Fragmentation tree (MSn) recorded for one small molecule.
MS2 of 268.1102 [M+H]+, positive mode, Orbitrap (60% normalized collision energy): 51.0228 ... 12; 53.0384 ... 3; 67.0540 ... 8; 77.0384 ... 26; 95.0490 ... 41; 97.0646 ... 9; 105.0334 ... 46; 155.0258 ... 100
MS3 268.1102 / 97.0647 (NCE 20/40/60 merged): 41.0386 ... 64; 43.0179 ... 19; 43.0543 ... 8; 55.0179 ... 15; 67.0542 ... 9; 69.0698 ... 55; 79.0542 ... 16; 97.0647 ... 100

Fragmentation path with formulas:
C14H19ClNO2+, minus C8H10ClNO gives C6H9O+
- So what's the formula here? C14H18ClNO2
- Elucidated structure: O=C(NCc1ccc(OC)c(Cl)c1)C1CC1(C)C
